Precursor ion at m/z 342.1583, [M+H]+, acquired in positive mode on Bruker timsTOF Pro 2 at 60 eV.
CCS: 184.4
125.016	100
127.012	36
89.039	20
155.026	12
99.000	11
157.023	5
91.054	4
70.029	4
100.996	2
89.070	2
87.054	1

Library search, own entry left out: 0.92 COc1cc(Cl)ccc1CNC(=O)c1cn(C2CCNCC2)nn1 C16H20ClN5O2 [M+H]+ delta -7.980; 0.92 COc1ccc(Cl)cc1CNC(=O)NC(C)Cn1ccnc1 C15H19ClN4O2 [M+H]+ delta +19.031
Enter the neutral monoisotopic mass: 341.1506
What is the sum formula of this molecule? C16H24ClN3O3
Which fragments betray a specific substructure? 125.016 = chlorobenzyl, 91.054 = benzyl/tropylium
SMILES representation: COc1cc(Cl)ccc1CNC(=O)NC(C)C(=O)NC(C)(C)C
